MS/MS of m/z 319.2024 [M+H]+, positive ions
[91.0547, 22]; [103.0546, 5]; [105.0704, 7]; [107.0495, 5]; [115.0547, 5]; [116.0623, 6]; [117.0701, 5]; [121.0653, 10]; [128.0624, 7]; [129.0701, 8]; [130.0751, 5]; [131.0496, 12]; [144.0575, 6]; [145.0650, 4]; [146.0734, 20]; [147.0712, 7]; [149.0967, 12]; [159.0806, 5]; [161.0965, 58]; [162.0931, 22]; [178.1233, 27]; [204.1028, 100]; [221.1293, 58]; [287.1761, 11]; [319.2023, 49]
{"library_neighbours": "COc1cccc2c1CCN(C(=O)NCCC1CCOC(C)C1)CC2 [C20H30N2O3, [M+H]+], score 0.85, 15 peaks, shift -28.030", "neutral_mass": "318.1943", "formula": "C18H26N2O3", "groups": "methoxy, urea, benzene ring", "smiles": "C1(C(COC)NC(=O)N2CCc3cccc(OC)c3CC2)CC1", "instrument": "Bruker timsTOF Pro 2", "collision_energy": "20/40/60 eV combined", "ccs": "171.7"}
